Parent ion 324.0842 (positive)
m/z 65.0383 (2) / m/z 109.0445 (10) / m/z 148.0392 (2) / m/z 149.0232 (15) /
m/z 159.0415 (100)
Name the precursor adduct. [M+H]+
Calculate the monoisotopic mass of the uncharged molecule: 323.0769
What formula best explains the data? C16H12F3NO3
MS2 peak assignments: 159.0415 C8H6F3+, 149.0232 C8H5O3+, 109.0445 C7H6F+
Detected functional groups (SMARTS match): amide; benzene ring; trifluoromethyl
Structure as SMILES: O=C(NCc1cccc(C(F)(F)F)c1)c1ccc2c(c1)OCO2
Which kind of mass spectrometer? Orbitrap ID-X
CE: NCE 60
